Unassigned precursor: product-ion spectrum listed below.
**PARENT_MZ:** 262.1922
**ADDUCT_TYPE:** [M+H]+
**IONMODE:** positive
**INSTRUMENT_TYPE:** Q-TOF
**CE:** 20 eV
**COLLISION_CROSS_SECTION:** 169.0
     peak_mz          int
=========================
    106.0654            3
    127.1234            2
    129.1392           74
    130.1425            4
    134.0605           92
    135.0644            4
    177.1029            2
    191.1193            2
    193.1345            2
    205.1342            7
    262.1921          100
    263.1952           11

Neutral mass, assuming [M+H]+: 262.1922 - 1.0073 = 261.1849 Da.
Of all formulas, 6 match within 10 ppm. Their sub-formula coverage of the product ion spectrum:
C12H24FN3O2 -1.3 ppm, 39%
C15H23N3O +3.1 ppm, 89%
C8H20FN9 +9.0 ppm, 37%
The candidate C15H23N3O wins on explained fragment intensity; error +3.1 ppm, RDBE 6.
Top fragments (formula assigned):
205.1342 C12H17N2O+, loss of C3H7N
134.0605 C8H8NO+, loss of C7H16N2
129.1392 C7H17N2+, loss of C8H7NO
Likely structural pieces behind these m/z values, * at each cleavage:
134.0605 *C(=O)Cc1ccc(C)nc1
129.1392 *N1CCN(C)CC1CC
Name: 1-(2-ethyl-4-methylpiperazin-1-yl)-2-(6-methylpyridin-3-yl)ethan-1-one; Formula: C15H23N3O; SMILES: CCC1CN(C)CCN1C(=O)Cc1ccc(C)nc1
